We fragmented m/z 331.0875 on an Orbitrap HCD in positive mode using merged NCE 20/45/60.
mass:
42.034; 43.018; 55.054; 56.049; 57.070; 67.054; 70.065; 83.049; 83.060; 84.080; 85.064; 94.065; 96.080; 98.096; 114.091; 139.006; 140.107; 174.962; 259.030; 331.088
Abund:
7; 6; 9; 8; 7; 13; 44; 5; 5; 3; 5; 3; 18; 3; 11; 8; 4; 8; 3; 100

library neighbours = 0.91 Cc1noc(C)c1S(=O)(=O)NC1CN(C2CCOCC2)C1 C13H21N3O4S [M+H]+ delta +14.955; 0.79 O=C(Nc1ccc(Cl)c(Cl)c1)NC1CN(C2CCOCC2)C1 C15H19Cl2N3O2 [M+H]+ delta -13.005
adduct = [M+H]+
neutral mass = 330.0805
formula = C14H19ClN2O3S
rdbe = 6
smiles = O=S(=O)(NC1CN(C2CCOCC2)C1)c1ccccc1Cl
